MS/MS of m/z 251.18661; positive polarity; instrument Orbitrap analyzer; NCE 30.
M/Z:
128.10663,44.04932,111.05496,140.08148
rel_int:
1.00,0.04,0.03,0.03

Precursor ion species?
[M+H]+
Elemental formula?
C13H22N4O
Can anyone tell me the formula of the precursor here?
C13H23N4O+
Write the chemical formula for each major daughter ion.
128.10663 C7H14NO+; 44.04932 C2H6N+
Anyone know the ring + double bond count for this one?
5
Key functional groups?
alcohol, tertiary amine, piperidine
In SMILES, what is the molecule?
CC1CN(Cc2nnc(C3CC3)n2C)CCC1O
